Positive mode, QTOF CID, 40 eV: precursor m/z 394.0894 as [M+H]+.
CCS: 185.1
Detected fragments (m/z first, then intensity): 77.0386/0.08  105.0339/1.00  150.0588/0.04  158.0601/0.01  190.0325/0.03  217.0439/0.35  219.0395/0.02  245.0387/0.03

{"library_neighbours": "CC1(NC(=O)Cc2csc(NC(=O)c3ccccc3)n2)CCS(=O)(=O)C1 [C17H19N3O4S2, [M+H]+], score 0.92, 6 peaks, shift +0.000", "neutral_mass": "393.0817", "candidate_formulas": "C17H19N3O4S2 (+1.1 ppm), C11H24ClN3O6S2 (+6.7 ppm), C9H22Cl2N7O4P (-6.8 ppm); 171 CHNOPSFCl formulas within 10 ppm", "formula": "C17H19N3O4S2", "precursor_ion": "C17H20N3O4S2+", "fragments": "245.0387 C12H9N2O2S+; 217.0439 C11H9N2OS+; 190.0325 C10H8NOS+; 150.0588 C5H12NO2S+; 105.0339 C7H5O+; 77.0386 C6H5+", "diagnostic_ions": "105.0339 = benzoyl, 77.0386 = phenyl", "smiles": "CN(C(=O)Cc1csc(NC(=O)c2ccccc2)n1)C1CCS(=O)(=O)C1"}
